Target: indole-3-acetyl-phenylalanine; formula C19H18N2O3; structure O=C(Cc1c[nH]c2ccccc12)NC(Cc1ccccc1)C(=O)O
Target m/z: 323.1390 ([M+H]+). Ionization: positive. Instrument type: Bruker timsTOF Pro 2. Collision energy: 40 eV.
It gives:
- Intense: 130.0656 [C9H8N+]
- Moderate: 120.0811 [C8H10N+]
- Faint: 103.0544 [C8H7+]
